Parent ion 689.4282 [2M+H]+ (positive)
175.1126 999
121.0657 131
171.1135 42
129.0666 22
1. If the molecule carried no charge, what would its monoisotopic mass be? 344.2100
2. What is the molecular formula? C20H28N2O3
3. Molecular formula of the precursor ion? C40H57N4O6+
4. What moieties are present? amide, lactam, methoxy, benzene ring
5. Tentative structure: COc1ccc(C2(NC(=O)C3CC(=O)N(C(C)C)C3)CCCC2)cc1
6. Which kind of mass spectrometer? Bruker timsTOF Pro 2
7. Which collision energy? 60 eV
8. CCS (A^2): 257.7
